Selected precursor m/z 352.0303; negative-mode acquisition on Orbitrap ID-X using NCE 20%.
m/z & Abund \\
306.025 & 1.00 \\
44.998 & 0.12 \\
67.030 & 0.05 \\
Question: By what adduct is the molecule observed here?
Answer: [M+HCOO]-
Question: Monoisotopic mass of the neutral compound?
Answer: 307.0320
Question: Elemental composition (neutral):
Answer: C13H14BrN3O
Question: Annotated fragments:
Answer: 306.025 C13H13BrN3O-, 67.030 C3H3N2-
Question: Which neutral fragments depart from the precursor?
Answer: CH2O2 (formic acid from the adduct) to 306.025
Question: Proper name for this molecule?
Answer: 3-bromo-N-[3-(1H-imidazol-1-yl)propyl]benzamide
Question: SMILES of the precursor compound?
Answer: O=C(NCCCn1ccnc1)c1cccc(Br)c1
